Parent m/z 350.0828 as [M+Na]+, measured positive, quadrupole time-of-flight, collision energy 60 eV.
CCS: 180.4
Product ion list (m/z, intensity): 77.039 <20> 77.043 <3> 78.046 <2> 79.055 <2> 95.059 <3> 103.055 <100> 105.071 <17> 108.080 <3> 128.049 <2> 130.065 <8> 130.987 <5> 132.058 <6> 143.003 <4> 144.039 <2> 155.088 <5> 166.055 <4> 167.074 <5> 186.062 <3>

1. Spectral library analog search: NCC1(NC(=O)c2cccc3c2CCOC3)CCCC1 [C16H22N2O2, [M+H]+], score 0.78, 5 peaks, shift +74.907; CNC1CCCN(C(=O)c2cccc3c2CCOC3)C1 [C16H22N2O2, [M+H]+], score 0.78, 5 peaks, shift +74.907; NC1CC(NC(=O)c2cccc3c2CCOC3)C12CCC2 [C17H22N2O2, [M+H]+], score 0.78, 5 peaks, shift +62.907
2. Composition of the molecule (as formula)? C18H17NO3S
3. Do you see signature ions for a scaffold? 77.039 = phenyl
4. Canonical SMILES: Cc1cccc(CS(=O)(=O)Cc2coc(-c3ccccc3)n2)c1
